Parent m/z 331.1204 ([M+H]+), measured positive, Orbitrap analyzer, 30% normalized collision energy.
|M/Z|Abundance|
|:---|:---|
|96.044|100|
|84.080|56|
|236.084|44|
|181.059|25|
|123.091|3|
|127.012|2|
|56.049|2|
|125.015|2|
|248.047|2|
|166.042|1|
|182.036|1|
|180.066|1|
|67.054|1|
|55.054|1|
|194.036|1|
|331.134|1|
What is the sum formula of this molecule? C18H19ClN2O2
Q: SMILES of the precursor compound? c1(CC(=O)N2CCC(Oc3ccncc3)CC2)ccc(Cl)cc1
